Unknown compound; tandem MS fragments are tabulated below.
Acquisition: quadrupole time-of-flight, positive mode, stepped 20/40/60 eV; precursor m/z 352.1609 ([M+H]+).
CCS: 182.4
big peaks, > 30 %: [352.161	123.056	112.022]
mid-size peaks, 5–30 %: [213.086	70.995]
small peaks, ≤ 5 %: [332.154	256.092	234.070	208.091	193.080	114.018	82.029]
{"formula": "C16H22FN5OS", "groups": "amide, tertiary amine, pyrrolidine, pyrazole, thiazole", "smiles": "Cc1nc(CN2CC(F)CC2CNC(=O)c2cn(C)nc2C)cs1"}
